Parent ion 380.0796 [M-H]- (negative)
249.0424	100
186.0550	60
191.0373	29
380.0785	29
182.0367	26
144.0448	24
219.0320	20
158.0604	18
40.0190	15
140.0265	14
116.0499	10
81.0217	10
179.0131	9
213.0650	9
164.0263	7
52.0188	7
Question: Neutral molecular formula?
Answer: C20H16ClN3O3
Question: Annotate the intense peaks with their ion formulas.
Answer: 249.0424 C12H10ClN2O2-, 219.0320 C11H8ClN2O-, 191.0373 C10H8ClN2-, 186.0550 C11H8NO2-, 144.0448 C9H6NO-
Question: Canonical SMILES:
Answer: CC(=O)C1=NN(c2cccc(Cl)c2C)C2C(=O)N(c3ccccc3)C(=O)C12
Question: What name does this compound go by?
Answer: 3-acetyl-1-(3-chloro-2-methylphenyl)-5-phenyl-3a,6a-dihydropyrrolo[3,4-c]pyrazole-4,6(1H,5H)-dione
Question: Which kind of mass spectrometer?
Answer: Orbitrap ID-X, MSn scans merged into one pseudo-MS2
Question: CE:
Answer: merged NCE 20/30/40/60
